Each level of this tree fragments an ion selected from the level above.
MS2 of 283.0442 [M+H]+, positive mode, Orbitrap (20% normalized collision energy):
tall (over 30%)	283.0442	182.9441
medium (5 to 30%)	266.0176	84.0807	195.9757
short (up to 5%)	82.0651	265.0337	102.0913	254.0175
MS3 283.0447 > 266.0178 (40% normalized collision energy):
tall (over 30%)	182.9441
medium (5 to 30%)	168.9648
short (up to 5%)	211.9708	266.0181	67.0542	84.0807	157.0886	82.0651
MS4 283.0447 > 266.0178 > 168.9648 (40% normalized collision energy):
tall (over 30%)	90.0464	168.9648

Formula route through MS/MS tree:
C12H16BrN2O+ -(H3N)-> C12H13BrNO+
Question: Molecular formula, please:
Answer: C12H15BrN2O
Question: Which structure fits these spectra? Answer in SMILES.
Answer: NCC1CCN(C(=O)c2ccc(Br)cc2)C1
